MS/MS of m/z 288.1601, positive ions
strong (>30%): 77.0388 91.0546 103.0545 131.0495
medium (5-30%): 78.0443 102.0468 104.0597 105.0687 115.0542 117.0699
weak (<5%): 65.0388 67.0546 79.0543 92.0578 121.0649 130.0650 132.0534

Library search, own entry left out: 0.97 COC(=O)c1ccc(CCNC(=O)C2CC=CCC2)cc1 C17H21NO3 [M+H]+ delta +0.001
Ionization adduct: [M+H]+
Neutral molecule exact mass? 287.1521
Formula: C17H21NO3
Structurally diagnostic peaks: 91.0546 = benzyl/tropylium, 77.0388 = phenyl
Which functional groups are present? ester, amide, methoxy, benzene ring
Identify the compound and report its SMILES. COC(=O)c1ccc(CCNC(=O)CC2C=CCC2)cc1
Q: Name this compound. methyl 4-{2-[2-(cyclopent-2-en-1-yl)acetamido]ethyl}benzoate
Instrument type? Bruker timsTOF Pro 2
Which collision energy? 60 eV
Collision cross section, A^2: 169.6
